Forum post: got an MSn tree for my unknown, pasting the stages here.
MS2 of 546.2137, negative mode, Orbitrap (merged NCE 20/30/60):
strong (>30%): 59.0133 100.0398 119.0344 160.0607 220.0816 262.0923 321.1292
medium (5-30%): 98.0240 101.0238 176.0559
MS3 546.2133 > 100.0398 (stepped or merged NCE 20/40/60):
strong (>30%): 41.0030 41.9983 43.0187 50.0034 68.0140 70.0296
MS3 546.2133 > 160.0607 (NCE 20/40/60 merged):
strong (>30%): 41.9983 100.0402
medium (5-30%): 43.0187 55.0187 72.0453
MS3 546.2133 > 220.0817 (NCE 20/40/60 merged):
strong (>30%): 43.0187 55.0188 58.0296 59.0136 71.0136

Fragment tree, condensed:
C19H36N3O15- -(C15H30N2O13)-> C4H6NO2-
C19H36N3O15- -(C13H26N2O11)-> C6H10NO4-
C19H36N3O15- -(C11H22N2O9)-> C8H14NO6-
ADDUCT: [M+HCOO]-
FORMULA: C18H35N3O13
SMILES: NC1C(OC2C(CO)OC(OC3C(CO)OC(O)C(N)C3O)C(N)C2O)OC(CO)C(O)C1O
NAME: D-Glucosaminide
